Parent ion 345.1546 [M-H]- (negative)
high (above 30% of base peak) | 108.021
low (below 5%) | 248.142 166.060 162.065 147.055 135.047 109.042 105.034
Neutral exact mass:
346.1617
Determine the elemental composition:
C15H21F3N4O2
MS2 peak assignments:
248.142 C13H18N3O2-, 108.021 C4H2N3O-
Translate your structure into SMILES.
O=C(Nc1cnn(CC(F)(F)F)c1)C1COCCN1CC1CCC1
Which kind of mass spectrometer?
Bruker timsTOF Pro 2
Energy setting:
60 eV
CCS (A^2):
180.9
